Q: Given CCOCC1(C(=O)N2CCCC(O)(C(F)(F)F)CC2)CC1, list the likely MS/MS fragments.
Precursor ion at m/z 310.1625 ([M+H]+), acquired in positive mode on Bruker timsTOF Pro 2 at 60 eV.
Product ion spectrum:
146.0783:287[C7H10F2N+] 129.0518:309[C4H8F3O+] 127.0360:742[C4H6F3O+] 115.0358:449[C6H5F2+] 109.0455:999[C4H7F2O+] 97.0456:432 83.0501:349[C5H7O+] 77.0395:328
CCS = 164.1
